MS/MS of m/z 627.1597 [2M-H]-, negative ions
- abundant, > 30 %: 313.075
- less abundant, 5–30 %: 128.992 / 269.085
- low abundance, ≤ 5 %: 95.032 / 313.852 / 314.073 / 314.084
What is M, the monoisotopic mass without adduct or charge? 314.0833. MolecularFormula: C14H16ClFN2O3. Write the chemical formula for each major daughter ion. 128.992 C6H3ClF-. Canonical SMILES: CC(C(=O)O)N1CCN(C(=O)c2ccc(F)cc2Cl)CC1. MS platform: Bruker timsTOF Pro 2. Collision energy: 60 eV. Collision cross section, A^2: 236.9.
